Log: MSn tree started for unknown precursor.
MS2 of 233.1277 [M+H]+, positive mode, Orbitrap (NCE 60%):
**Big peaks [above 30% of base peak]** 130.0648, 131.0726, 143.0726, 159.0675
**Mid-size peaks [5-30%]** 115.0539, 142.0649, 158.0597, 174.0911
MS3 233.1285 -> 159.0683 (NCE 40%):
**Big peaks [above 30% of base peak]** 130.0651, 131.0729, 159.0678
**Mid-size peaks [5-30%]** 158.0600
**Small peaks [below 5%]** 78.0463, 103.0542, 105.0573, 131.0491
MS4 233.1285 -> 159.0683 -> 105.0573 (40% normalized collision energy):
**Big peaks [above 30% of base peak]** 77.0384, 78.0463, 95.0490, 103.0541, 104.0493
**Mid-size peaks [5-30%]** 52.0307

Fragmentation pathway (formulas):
C13H17N2O2+ -(C3H8NO)-> C10H9NO+ -(C3H2O)-> C7H7N+
- Proposed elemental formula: C13H16N2O2
- Common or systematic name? Melatonin
- What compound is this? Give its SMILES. COc1ccc2[nH]cc(CCNC(C)=O)c2c1
